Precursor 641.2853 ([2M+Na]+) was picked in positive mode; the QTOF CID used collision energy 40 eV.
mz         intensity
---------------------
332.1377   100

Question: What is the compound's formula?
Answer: C18H19N3O2
